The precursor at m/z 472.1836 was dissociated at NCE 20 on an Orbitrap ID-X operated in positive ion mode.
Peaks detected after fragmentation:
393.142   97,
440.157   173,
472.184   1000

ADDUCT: [M+H]+
NEUTRAL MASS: 471.1770
FORMULA: C25H24F3N3O3
FRAGMENTS: 440.157 C24H21F3N3O2+, 393.142 C20H20F3N2O3+
SMILES: c1(N2C(N)=C(C(=O)OC)C(c3cccnc3)C3=C2CC(C)(C)CC3=O)cccc(C(F)(F)F)c1
